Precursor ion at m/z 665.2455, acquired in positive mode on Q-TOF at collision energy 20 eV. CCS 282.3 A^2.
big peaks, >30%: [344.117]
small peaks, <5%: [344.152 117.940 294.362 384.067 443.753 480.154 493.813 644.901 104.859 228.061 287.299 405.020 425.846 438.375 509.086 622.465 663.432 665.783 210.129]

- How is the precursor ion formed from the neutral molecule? [2M+Na]+
- What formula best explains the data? C19H16FN3O
- Putative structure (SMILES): c1(-c2ccccc2F)n[nH]cc1NC(=O)c1ccc2c(c1)CCC2
